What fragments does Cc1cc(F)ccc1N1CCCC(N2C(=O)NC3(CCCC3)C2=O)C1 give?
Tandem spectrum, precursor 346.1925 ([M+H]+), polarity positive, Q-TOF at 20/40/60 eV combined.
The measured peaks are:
mz_array: [109.045,124.056,135.048,136.056,138.072,148.056,149.064,150.071,162.072,164.087,176.087,177.095,190.103,192.119,346.194]
intensity_array: [62,22,35,160,43,42,48,43,37,100,29,67,32,759,1000]
CCS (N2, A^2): 181.5
